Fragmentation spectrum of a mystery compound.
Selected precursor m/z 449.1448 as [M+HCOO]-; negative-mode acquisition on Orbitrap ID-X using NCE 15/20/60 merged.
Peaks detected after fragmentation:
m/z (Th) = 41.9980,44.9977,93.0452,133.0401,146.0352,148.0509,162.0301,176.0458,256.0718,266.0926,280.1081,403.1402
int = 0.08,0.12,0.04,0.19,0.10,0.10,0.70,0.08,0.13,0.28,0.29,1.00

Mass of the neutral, [M+HCOO]- basis: 449.1448 - 44.9982 = 404.1466 Da
Tolerance 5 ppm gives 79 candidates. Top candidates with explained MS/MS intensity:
C13H19F3N10S -0.2 ppm, 68%
C15H17FN10O3 -0.8 ppm, 68%
C18H16N10O2 +2.0 ppm, 68%
C22H20N4O4 -4.6 ppm, 100%
The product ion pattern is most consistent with C22H20N4O4 (mass error -4.6 ppm, RDBE 15).
Reading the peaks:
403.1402 C22H19N4O4-, loss of formic acid from the adduct (CH2O2)
280.1081 C16H14N3O2-, loss of C7H7NO4
266.0926 C15H12N3O2-, loss of C8H9NO4
176.0458 C8H6N3O2-, loss of C15H15NO4
162.0301 C7H4N3O2-, loss of C16H17NO4
148.0509 C7H6N3O-, loss of C16H15NO5
146.0352 C7H4N3O-, loss of C16H17NO5
Candidate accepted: O=C(Cn1c(=O)n(CCc2ccccc2)c(=O)c2ncccc21)NCc1ccco1, C22H20N4O4.
